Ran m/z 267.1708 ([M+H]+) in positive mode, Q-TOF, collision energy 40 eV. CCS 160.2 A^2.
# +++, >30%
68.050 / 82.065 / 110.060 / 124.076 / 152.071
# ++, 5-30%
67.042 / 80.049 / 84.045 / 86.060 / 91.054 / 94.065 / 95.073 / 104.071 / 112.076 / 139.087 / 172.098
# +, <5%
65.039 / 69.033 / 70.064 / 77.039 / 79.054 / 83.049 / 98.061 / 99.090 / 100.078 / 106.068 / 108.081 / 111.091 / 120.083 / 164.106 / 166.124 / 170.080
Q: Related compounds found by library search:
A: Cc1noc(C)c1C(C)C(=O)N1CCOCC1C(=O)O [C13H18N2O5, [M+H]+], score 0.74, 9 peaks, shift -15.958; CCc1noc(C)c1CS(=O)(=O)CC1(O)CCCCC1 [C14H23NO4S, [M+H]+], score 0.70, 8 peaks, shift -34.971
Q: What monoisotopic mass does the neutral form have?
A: 266.1630
Q: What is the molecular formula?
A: C14H22N2O3
Q: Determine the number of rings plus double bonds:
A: 5
Q: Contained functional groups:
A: amide
Q: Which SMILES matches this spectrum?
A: Cc1noc(C)c1CN(C)C(=O)C(C)OCC1CC1
Q: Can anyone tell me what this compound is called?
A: 2-(cyclopropylmethoxy)-N-[(3,5-dimethyl-1,2-oxazol-4-yl)methyl]-N-methylpropanamide
